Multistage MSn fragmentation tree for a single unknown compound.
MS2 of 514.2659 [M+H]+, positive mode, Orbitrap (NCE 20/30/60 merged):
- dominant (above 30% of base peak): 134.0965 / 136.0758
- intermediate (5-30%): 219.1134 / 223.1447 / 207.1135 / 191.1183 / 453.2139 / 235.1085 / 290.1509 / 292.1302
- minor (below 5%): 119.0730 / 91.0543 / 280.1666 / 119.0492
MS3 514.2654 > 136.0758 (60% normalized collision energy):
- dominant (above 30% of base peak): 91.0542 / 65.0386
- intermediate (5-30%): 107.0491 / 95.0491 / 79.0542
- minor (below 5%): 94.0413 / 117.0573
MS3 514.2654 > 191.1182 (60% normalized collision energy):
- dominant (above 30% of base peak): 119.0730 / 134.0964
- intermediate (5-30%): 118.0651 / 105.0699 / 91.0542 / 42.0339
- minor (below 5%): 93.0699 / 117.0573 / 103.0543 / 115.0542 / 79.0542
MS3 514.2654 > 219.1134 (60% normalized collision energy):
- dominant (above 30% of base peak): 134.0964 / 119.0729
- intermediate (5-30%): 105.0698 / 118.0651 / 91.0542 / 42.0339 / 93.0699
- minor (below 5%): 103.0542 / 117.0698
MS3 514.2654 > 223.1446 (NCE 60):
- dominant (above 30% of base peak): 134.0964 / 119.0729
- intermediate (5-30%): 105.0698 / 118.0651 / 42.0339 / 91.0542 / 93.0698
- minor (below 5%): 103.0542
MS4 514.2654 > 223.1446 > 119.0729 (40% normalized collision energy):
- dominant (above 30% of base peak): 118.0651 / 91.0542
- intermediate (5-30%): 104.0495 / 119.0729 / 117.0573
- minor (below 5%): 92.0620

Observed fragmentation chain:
C26H36N5O6+ -(C18H26N4O5)-> C8H10NO+
C26H36N5O6+ -(C15H21N3O5)-> C11H15N2O+
C26H36N5O6+ -(C14H21N3O4)-> C12H15N2O2+
C26H36N5O6+ -(C14H17N3O4)-> C12H19N2O2+ -(C4H10NO2)-> C8H9N+
Question: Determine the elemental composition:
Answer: C26H35N5O6
Question: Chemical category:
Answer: Organic acids and derivatives > Carboxylic acids and derivatives > Amino acids, peptides, and analogues
Question: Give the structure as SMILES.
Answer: O=C(NCC(=O)N(C)C(Cc1ccccc1)C(=O)NCCO)C(C)NC(=O)C(N)Cc1ccc(O)cc1
Question: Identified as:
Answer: DAMGO
